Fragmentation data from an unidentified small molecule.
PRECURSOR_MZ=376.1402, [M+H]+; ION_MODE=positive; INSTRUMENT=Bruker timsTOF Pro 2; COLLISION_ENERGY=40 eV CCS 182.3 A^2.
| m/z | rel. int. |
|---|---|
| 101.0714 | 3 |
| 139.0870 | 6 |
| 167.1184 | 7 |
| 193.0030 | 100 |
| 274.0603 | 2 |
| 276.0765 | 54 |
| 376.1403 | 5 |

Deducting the [M+H]+ adduct from the precursor gives 376.1402 - 1.0073 = 375.1329 Da.
Taking C17H21ClF3N3O from the 97 candidates at 10 ppm (+1.1 ppm error, RDBE 7).
Major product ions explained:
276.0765 C13H14ClF3N+, loss of C4H8N2O
193.0030 C8H5ClF3+, loss of C9H17N3O
167.1184 C9H15N2O+, loss of C8H7ClF3N
139.0870 C7H11N2O+, loss of C10H11ClF3N
Assign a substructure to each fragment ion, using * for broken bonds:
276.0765 *C1CCN(Cc2ccc(Cl)c(C(F)(F)F)c2)CC1
193.0030 *Cc1ccc(Cl)c(C(F)(F)F)c1
167.1184 *CCC(CC*)N1CCCNC1=O
This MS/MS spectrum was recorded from O=C1NCCCN1C1CCN(Cc2ccc(Cl)c(C(F)(F)F)c2)CC1, which has the formula C17H21ClF3N3O.
